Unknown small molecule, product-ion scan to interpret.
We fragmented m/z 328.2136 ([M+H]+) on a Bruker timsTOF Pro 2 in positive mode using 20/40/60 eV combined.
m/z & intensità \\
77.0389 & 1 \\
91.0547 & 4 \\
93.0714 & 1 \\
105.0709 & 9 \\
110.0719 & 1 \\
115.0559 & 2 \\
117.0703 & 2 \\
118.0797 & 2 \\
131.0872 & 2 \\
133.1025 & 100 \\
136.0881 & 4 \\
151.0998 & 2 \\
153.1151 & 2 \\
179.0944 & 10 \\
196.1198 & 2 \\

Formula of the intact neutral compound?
C18H25N5O
Enter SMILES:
Cc1cc(C)c(CNC(=O)N2CCC(c3nnc[nH]3)CC2)c(C)c1
